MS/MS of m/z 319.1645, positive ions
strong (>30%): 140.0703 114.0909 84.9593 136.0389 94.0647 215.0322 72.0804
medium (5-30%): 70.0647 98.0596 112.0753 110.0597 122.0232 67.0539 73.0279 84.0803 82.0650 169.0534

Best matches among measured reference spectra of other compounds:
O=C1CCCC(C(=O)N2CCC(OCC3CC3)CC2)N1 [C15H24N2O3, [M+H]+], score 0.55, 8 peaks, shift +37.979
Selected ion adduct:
[M+H]+
Molecular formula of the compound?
C17H22N2O4
Going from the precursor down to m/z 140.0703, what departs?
C10H13NO2
Diagnostic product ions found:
70.0647 = pyrrolinium (proline/pyrrolidine immonium)
Elucidated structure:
CCCOc1ccccc1N1C(=O)CC(N2CCOCC2)C1=O
Instrument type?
Orbitrap ID-X
Which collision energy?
60% (normalized)
